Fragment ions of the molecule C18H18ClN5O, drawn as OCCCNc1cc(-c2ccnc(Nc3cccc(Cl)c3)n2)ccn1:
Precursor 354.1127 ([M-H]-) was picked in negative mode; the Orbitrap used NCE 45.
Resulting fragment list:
#Ion m/z|RA
151.006|68
254.048|54
260.093|84
269.058|74
281.048|56
295.062|110
296.070|999
308.070|198
354.111|312
